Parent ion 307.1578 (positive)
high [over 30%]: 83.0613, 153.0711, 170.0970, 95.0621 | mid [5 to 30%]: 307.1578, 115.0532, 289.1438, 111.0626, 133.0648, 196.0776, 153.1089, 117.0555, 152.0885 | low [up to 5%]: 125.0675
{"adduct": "[M+H]+", "formula": "C15H19FN4O2", "rdbe": "8", "smiles": "CC(O)C(NC(=O)NCc1cnn(C)c1)c1ccccc1F", "instrument": "Bruker timsTOF Pro 2", "collision_energy": "stepped 20/40/60 eV", "ccs": "165.5"}
